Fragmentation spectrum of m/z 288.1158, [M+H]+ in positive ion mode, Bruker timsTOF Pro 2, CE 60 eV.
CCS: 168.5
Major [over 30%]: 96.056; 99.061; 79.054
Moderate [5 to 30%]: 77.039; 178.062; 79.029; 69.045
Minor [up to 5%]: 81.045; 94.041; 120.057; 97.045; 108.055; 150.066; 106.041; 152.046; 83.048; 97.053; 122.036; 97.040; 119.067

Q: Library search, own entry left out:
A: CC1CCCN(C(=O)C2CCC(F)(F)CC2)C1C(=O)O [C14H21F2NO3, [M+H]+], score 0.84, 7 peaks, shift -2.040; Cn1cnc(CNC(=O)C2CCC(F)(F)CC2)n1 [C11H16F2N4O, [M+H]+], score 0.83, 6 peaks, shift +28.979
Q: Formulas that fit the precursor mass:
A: C13H19FNO3P (-0.5 ppm), C12H15F2N3O3 (+1.3 ppm), C12H18FN3O2S (-6.5 ppm); 29 CHNOPSFCl formulas within 10 ppm
Q: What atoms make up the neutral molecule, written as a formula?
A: C12H15F2N3O3
Q: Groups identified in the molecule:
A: carboxylic acid, amide, pyrazole
Q: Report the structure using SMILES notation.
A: O=C(O)Cn1ccc(NC(=O)C2CCC(F)(F)CC2)n1
